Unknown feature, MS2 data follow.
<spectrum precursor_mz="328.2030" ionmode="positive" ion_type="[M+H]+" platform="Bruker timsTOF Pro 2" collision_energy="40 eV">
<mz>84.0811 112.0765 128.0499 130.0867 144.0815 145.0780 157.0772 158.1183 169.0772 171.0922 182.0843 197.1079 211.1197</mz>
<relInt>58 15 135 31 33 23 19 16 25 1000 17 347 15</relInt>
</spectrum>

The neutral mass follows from [M+H]+ as 328.2030 - 1.0073 = 327.1957 Da.
At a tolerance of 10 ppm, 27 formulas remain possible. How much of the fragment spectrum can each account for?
C10H27FN7O2P +2.9 ppm, 90%
C19H25N3O2 +3.2 ppm, 98%
C9H23F2N9O2 +4.4 ppm, 88%
C12H22FN9O +7.9 ppm, 30%
Assigned: C19H25N3O2; ppm error +3.2; rings + double bonds 9.
Fragment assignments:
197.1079 C13H13N2+, loss of C6H13NO2
171.0922 C11H11N2+, loss of C8H15NO2
130.0867 C6H12NO2+, loss of C13H14N2
128.0499 C9H6N+, loss of C10H20N2O2
84.0811 C5H10N+, loss of C14H16N2O2
Here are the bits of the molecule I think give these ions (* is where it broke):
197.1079 *CCN(CC*)c1ccc2ccccc2n1
130.0867 *N(*)C(CC)C(=O)OCC
128.0499 *c1ccc2ccccc2n1
Everything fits ethyl 2-[4-(quinolin-2-yl)piperazin-1-yl]butanoate, C19H25N3O2, SMILES CCOC(=O)C(CC)N1CCN(c2ccc3ccccc3n2)CC1.
